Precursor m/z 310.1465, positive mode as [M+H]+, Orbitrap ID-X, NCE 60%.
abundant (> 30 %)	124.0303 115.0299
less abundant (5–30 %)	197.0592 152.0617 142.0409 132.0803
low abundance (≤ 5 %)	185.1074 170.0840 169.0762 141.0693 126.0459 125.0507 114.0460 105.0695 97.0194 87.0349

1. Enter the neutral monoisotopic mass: 309.1390
2. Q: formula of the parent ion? C17H17FN5+
3. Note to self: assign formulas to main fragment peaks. 185.1074 C12H13N2+, 169.0762 C11H9N2+, 152.0617 C7H7FN3+, 126.0459 C5H5FN3+, 124.0303 C5H3FN3+
4. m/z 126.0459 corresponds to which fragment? C5H5FN3+
5. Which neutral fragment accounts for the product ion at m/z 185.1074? C5H4FN3
6. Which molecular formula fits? C17H16FN5
7. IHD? 12
8. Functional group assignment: aniline nitrogen; benzene ring; imidazole; pyrimidine; aryl fluoride
9. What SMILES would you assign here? Fc1cnc(N2CC(n3c(C4CC4)nc4ccccc43)C2)nc1
